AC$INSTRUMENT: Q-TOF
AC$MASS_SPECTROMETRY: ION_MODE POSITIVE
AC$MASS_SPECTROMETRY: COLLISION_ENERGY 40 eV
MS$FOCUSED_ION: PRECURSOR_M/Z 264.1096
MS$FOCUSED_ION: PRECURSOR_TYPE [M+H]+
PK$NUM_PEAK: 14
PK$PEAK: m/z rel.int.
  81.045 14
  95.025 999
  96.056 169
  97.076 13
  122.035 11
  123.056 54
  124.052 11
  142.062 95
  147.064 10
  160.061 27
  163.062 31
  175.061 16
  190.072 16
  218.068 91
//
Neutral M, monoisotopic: 263.1018
Formulas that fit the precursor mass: C11H13N5O3 (+1.8 ppm), C11H21NO2S2 (+3.6 ppm), C10H18ClN3O3 (-5.1 ppm), C9H10FN9 (-7.6 ppm), C11H16ClF2N3 (+8.5 ppm); 14 CHNOPSFCl formulas within 10 ppm
Predicted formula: C11H13N5O3
Annotate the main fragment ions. 218.068 C9H8N5O2+; 142.062 C5H8N3O2+; 123.056 C6H7N2O+; 96.056 C4H6N3+; 95.025 C4H3N2O+
Proposed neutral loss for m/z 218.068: C2H6O
Identify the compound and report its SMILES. CCn1nccc1C(=O)Nc1cnn(CC(=O)O)c1
